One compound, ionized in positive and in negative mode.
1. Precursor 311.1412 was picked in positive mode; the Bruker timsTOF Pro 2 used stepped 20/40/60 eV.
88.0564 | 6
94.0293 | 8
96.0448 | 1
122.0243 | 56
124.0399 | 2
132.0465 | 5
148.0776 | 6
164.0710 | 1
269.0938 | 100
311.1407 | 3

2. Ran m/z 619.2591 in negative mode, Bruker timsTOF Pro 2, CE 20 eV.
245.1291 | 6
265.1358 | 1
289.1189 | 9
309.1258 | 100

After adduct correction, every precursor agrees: 310.1339 from 311.1412 as [M+H]+; 310.1332 from 619.2591 as [2M-H]-.
FORMULA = C15H19FN2O4
FRAGMENTS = from the [M+H]+ precursor, 269.0938 C12H14FN2O4+; 148.0776 C6H11FNO2+; 132.0465 C5H7FNO2+; 88.0564 C4H7FN+
SMILES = CC(C)Oc1ccc(C(=O)N2CC(F)CC2CC(=O)O)cn1
